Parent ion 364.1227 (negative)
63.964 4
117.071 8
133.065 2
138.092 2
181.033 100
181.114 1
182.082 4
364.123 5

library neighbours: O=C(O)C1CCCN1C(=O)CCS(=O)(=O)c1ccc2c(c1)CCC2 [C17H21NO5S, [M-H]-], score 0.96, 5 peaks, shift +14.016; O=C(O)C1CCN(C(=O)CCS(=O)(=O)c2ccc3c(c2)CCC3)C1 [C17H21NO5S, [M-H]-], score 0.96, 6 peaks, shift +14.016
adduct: [M-H]-
formula: C18H23NO5S
fragments: 182.082 C9H12NO3-, 181.033 C9H9O2S-, 117.071 C9H9-, 63.964 O2S-
smiles: c12cc(S(=O)(=O)CCC(=O)N3CCCC(C(=O)O)C3)ccc1CCC2
instrument: Bruker timsTOF Pro 2
collision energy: 20/40/60 eV combined
ccs: 179.8
